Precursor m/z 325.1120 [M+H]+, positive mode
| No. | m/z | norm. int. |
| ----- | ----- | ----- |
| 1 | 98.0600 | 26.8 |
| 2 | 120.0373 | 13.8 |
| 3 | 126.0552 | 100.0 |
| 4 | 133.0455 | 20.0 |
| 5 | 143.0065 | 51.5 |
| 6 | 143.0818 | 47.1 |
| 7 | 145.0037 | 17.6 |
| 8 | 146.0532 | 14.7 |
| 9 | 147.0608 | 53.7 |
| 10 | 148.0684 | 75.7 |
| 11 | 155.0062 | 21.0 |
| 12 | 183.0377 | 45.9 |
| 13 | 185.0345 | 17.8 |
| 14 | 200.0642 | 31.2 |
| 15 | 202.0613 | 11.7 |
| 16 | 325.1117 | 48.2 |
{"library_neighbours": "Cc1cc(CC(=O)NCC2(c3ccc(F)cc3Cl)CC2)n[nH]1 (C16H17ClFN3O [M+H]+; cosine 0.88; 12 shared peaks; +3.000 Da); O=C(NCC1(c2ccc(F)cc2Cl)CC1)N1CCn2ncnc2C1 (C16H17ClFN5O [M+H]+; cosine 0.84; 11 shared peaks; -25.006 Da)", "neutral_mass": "324.1041", "formula": "C16H18ClFN2O2", "fragments": "200.0642 C10H12ClFN+; 183.0377 C10H9ClF+; 148.0684 C10H9F+; 147.0608 C10H8F+; 143.0818 C6H11N2O2+; 143.0065 C7H5ClF+; 126.0552 C6H8NO2+; 98.0600 C5H8NO+", "smiles": "O=C1CC(C(=O)NCC2(c3ccc(F)cc3Cl)CC2)CCN1", "instrument": "Bruker timsTOF Pro 2", "collision_energy": "stepped 20/40/60 eV", "ccs": "171.9"}
